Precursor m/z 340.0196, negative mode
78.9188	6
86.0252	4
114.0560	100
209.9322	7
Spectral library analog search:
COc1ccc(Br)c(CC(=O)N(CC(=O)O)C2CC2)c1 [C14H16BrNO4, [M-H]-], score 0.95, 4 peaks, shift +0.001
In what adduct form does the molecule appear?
[M-H]-
Determine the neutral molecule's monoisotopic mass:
341.0263
What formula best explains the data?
C14H16BrNO4
What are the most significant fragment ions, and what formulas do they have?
209.9322 C8H3BrO2-; 114.0560 C5H8NO2-; 78.9188 Br-
Diagnostic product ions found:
78.9188 = bromide
Write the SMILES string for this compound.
COc1ccc(Br)cc1CC(=O)N(CC(=O)O)C1CC1
Instrument:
Bruker timsTOF Pro 2
Collision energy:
40 eV
CCS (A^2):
181.4
